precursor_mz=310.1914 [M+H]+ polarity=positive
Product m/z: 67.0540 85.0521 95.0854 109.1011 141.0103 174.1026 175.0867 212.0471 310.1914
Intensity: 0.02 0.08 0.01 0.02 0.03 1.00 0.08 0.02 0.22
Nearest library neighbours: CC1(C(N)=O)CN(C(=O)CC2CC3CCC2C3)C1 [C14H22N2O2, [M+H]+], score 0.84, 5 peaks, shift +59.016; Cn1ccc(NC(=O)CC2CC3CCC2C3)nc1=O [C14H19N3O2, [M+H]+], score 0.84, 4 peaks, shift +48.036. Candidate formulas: C19H23N3O (0.0 ppm), C11H25ClFN7 (-0.9 ppm), C9H21F2N9O (+1.3 ppm), C11H27N5O3S (+2.1 ppm), C14H23F4N3 (+4.2 ppm); 6 CHNOPSFCl formulas within 5 ppm. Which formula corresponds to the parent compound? C19H23N3O. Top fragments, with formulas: 174.1026 C10H12N3+, 85.0521 C4H7NO+. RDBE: 10. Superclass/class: Benzodiazines. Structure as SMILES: Cc1nc2ccc(NC(=O)CC3CC4CCC3C4)cc2nc1C. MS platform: Orbitrap ID-X. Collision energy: NCE 45%.
